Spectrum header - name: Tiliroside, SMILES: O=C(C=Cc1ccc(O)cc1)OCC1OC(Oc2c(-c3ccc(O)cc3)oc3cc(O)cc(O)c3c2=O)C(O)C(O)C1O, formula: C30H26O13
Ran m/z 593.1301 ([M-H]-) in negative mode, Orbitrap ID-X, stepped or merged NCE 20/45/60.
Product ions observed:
abundant (> 30 %): 255.0288 [C14H7O5-], 284.0315 [C15H8O6-], 285.0394 [C15H9O6-] | less abundant (5–30 %): 145.0286 [C9H5O2-], 227.0340 [C13H7O4-], 229.0495 [C13H9O4-], 256.0368 [C14H8O5-], 593.1294 [C30H25O13-]
